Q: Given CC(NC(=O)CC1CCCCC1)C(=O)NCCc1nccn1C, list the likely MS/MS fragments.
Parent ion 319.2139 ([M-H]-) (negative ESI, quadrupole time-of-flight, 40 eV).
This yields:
87.0571 100
195.1253 43
211.1440 10
